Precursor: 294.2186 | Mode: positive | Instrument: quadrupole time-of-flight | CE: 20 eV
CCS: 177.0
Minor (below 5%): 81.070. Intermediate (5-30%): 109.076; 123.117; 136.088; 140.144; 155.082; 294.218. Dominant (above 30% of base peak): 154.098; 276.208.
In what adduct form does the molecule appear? [M+H]+
Which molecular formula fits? C16H27N3O2
Enter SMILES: Cc1cc(C)n(CC(=O)NC(C)(CO)C2CCCCC2)n1
